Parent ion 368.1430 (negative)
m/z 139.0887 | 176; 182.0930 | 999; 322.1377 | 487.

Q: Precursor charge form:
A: [M+HCOO]-
Q: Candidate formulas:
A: C16H19F2N3O2 (+0.8 ppm), C9H19F2N9S (-1.3 ppm), C18H26ClNS (-8.2 ppm), C14H27ClNO3P (+9.6 ppm); 36 CHNOPSFCl formulas within 10 ppm
Q: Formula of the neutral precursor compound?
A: C16H19F2N3O2
Q: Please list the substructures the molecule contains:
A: amide, urea, benzene ring, aryl fluoride
Q: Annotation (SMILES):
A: O=C(NC1CN(C(=O)NCCc2cc(F)ccc2F)C1)C1CC1
Q: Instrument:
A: Bruker timsTOF Pro 2
Q: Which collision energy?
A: 20 eV
Q: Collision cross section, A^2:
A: 186.6
